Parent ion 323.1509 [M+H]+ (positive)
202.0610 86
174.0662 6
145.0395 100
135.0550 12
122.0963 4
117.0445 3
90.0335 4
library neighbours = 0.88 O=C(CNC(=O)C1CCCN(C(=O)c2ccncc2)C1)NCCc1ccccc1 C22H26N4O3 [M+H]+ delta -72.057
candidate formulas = C12H23ClF4N2O (+0.4 ppm), C13H21F3N4S (-0.9 ppm), C10H20ClFN8O (+1.1 ppm), C15H19FN4O3 (-1.5 ppm), C18H18N4O2 (+2.0 ppm); 21 CHNOPSFCl formulas within 5 ppm
formula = C18H18N4O2
groups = amide, benzene ring, pyrazole
smiles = Cc1cccc(C)c1NC(=O)CNC(=O)c1ccc2[nH]ncc2c1
instrument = Orbitrap ID-X
collision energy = stepped or merged NCE 15/20/60
